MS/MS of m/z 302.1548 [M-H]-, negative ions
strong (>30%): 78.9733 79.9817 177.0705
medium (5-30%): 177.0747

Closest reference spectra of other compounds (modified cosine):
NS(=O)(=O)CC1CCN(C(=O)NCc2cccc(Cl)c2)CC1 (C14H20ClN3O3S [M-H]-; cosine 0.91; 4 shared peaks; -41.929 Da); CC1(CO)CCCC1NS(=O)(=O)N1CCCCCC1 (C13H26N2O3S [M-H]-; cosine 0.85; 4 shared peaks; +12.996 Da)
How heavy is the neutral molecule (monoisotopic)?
303.1617
Candidate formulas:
C13H25N3O3S (+1.4 ppm), C10H23F2N3O5 (+4.9 ppm), C10H24ClF2N5O (-5.5 ppm), C11H24F3N3OS (+9.4 ppm); 19 CHNOPSFCl formulas within 10 ppm
Based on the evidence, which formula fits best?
C13H25N3O3S
Label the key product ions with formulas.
177.0705 C6H13N2O2S-, 79.9817 H2NO2S-, 78.9733 HNO2S-
What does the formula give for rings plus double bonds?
3
Can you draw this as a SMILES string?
C1(C)CCC(NC(=O)N2CCC(CS(N)(=O)=O)CC2)C1
MS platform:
Bruker timsTOF Pro 2
CE:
60 eV
Collision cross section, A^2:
181.0
